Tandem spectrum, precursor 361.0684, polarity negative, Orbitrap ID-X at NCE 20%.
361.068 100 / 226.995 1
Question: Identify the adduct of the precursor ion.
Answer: [M-H]-
Question: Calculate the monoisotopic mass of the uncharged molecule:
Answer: 362.0759
Question: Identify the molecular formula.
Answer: C17H18N2O3S2
Question: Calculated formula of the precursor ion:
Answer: C17H17N2O3S2-
Question: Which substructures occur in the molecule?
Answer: sulfone; methoxy; benzene ring; thiazole
Question: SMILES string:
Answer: COc1ccc(CCNc2nc3c(S(C)(=O)=O)cccc3s2)cc1
